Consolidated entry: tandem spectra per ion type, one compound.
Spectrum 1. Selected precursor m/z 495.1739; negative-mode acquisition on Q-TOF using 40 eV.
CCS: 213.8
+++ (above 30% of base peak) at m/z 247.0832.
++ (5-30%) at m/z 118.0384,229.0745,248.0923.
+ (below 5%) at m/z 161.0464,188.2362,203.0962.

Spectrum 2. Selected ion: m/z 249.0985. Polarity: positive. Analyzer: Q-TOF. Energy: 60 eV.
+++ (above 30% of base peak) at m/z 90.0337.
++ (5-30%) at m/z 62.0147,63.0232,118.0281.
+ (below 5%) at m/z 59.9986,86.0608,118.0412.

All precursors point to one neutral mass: 248.0906 from 495.1739 as [2M-H]-; 248.0912 from 249.0985 as [M+H]+.
1. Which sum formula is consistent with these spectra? C11H12N4O3
2. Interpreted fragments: from the [M+H]+ precursor, 118.0412 C6H4N3+; 86.0608 C4H8NO+
3. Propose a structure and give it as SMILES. O=C(O)CCCNC(=O)c1ccc2[nH]nnc2c1
